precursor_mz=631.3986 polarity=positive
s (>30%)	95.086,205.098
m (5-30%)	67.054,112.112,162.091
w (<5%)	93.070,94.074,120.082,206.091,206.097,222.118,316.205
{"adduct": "[2M+H]+", "formula": "C18H25N3O2", "fragments": "205.098 C11H13N2O2+, 162.091 C10H12NO+, 95.086 C7H11+", "smiles": "C(CNC(=O)NC(C1CC1)C1CC1)c1ccc(NC(C)=O)cc1", "instrument": "Bruker timsTOF Pro 2", "collision_energy": "60 eV", "ccs": "249.2"}
